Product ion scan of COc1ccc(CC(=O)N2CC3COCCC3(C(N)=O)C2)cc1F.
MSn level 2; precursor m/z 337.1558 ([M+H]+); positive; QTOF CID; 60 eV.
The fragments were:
- Abundant (over 30%): 126.0919 [C7H12NO+] 139.0561 [C8H8FO+]
- Less abundant (5 to 30%): 77.0393 79.0548 [C6H7+] 82.0659 [C5H8N+] 96.0374 [C6H5F+] 97.0654 [C6H9O+] 105.0344 109.0453 [C7H6F+]
- Low abundance (up to 5%): 94.0654 [C6H8N+] 108.0809 [C7H10N+] 124.0322 [C7H5FO+]
